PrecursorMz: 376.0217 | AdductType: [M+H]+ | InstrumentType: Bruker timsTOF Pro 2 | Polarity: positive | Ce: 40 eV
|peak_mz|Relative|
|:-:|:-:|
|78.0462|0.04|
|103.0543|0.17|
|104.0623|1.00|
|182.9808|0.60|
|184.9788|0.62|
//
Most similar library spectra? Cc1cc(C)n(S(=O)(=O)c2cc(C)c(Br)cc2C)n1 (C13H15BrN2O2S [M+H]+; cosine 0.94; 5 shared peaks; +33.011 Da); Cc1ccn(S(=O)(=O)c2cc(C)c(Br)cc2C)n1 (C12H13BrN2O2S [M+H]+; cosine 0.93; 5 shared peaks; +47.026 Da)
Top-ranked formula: C14H18BrNO4S
Precursor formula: C14H19BrNO4S+
Groups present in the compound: carboxylic acid, sulfonamide, benzene ring, piperidine, aryl bromide
Putative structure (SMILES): O=C(O)C1CCN(S(=O)(=O)CCc2ccccc2Br)CC1
